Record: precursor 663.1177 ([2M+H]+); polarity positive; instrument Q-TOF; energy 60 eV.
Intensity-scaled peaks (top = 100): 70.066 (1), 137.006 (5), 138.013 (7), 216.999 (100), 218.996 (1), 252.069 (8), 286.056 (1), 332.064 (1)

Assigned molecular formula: C13H17NO5S2. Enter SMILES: Cc1sc(C(=O)N2CCCC2C(=O)O)cc1CS(C)(=O)=O. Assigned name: 1-[4-(methanesulfonylmethyl)-5-methylthiophene-2-carbonyl]pyrrolidine-2-carboxylic acid.
